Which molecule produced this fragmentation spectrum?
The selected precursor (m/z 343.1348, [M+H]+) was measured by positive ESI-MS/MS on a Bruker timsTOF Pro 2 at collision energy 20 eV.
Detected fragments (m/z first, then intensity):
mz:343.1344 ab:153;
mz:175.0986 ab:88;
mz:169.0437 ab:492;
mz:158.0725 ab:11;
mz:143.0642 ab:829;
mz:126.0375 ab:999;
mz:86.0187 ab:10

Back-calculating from [M+H]+, 343.1348 - 1.0073 yields a neutral mass of 342.1275 Da.
With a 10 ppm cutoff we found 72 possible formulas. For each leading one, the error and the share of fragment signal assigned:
C13H19FN6O2S +0.3 ppm, 100%
C14H25Cl2FN2O2 -0.5 ppm, 100%
C14H23N4O2PS -1.2 ppm, 100%
C16H18N6OS +3.6 ppm, 100%
Fragment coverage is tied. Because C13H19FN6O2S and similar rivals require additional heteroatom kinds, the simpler C16H18N6OS is chosen (+3.6 ppm; RDBE 11).
Annotated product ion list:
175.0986 C9H11N4+, loss of C7H8N2OS
169.0437 C7H9N2OS+, loss of C9H10N4
143.0642 C6H11N2S+, loss of C10H8N4O
126.0375 C6H8NS+, loss of C10H11N5O
Hence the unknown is Cc1nc(CNC(=O)NCc2cccc(-n3cncn3)c2)sc1C, corresponding to C16H18N6OS.
